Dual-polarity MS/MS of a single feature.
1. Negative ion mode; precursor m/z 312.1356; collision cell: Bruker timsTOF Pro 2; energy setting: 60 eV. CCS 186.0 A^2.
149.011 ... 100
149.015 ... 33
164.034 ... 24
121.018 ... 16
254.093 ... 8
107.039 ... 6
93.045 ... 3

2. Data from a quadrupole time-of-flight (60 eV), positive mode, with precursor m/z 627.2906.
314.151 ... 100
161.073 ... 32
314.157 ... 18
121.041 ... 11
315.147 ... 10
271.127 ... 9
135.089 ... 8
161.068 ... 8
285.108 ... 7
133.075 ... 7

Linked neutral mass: 313.1429 from 312.1356 as [M-H]-; 313.1417 from 627.2906 as [2M+H]+
Top-ranked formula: C17H19N3O3. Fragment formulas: from the [M-H]- precursor, 254.093 C14H12N3O2-; 164.034 C8H6NO3-; 107.039 C6H5NO-. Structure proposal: COc1cc(NC(=O)c2ccc(NC3CC3)nc2)cc(OC)c1.
